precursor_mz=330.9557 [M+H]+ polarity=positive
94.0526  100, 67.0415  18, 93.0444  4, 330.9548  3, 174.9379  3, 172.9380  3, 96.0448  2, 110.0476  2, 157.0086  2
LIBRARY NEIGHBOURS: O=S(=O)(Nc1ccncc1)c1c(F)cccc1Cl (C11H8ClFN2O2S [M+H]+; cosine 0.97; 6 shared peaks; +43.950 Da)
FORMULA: C11H8BrFN2O2S
PRECURSOR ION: C11H9BrFN2O2S+
FRAGMENTS: 94.0526 C5H6N2+; 93.0444 C5H5N2+
SMILES: O=S(=O)(Nc1ccncc1)c1ccc(F)c(Br)c1
INSTRUMENT: Bruker timsTOF Pro 2
COLLISION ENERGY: 40 eV
CCS: 165.5
